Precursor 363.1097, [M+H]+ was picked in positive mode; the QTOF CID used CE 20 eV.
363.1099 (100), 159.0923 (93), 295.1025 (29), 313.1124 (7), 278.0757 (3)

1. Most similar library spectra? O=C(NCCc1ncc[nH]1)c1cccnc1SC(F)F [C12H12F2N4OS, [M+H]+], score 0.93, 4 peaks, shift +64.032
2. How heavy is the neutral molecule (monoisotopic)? 362.1013
3. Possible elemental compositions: C13H28Cl2N2OS2 (+1.1 ppm), C17H16F2N4OS (+3.1 ppm), C11H18F4N4O3S (-3.2 ppm), C15H16FN6O2P (-8.9 ppm); 117 CHNOPSFCl formulas within 10 ppm
4. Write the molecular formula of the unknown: C17H16F2N4OS
5. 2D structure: O=C(NCCCc1nc2ccccc2[nH]1)c1cccnc1SC(F)F
